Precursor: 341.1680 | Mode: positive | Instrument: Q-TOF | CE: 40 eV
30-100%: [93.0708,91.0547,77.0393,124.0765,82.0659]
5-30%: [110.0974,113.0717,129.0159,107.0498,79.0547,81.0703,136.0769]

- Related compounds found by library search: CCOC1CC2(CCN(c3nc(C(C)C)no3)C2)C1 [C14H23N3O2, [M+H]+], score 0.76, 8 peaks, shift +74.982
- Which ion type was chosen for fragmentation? [M+H]+
- Elemental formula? C17H22F2N2O3
- What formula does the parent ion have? C17H23F2N2O3+
- Which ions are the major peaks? 129.0159 C6H3F2O+; 113.0717 C5H9N2O+; 110.0974 C7H12N+; 91.0547 C7H7+; 82.0659 C5H8N+
- Proposed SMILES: C1COC12CCN(C(=O)NC(C)COc1ccc(F)cc1F)CC2
